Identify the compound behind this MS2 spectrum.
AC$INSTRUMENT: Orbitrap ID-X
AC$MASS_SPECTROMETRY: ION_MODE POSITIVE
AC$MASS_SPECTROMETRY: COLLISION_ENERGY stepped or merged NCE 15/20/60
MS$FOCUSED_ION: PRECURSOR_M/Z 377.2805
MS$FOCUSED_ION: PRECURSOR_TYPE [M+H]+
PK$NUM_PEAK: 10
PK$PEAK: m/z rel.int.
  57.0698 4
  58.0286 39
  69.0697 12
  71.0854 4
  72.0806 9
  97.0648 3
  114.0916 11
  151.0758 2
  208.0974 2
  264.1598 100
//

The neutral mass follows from [M+H]+ as 377.2805 - 1.0073 = 376.2732 Da.
My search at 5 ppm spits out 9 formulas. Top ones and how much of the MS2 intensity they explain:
C15H36N8OS -0.1 ppm, 100%
C22H36N2O3 +1.7 ppm, 100%
C17H37ClN6O +3.9 ppm, 99%
Result: C22H36N2O3 (+1.7 ppm, RDBE 6). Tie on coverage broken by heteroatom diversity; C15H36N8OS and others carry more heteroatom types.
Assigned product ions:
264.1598 C15H22NO3+, loss of C7H15N
114.0916 C6H12NO+, loss of C16H25NO2
72.0806 C4H10N+, loss of C18H27NO3
71.0854 C5H11+, loss of C17H26N2O3
69.0697 C5H9+, loss of C17H28N2O3
58.0286 C2H4NO+, loss of C20H33NO2
57.0698 C4H9+, loss of C18H28N2O3; butyl cation
These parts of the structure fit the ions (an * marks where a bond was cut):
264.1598 *Cc1ccc(OCC(=O)NC(C)(C)C)c(OCC)c1
114.0916 *CC(=O)NC(C)(C)C
72.0806 *NC(C)(C)C
58.0286 *CC(=O)N*
Solution: N-tert-butyl-2-(2-ethoxy-4-{[(4-methylcyclohexyl)amino]methyl}phenoxy)acetamide (C22H36N2O3), SMILES CCOc1cc(CNC2CCC(C)CC2)ccc1OCC(=O)NC(C)(C)C.
Isomeric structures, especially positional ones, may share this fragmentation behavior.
